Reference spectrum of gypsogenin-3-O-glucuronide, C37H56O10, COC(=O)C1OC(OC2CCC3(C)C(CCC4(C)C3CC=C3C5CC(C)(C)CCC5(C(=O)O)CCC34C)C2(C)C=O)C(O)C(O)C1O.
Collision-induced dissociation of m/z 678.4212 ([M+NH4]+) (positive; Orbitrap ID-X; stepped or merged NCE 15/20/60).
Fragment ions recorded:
Strong, 30-100% at m/z 85.0280 [C4H5O2+] 95.0123 [C5H3O2+] 155.0334 [C7H7O4+] 173.0441 [C7H9O5+] 191.0543 [C7H11O6+] 453.3358 [C30H45O3+].
Medium, 5-30% at m/z 113.0228 [C5H5O3+] 471.3471 [C30H47O4+].
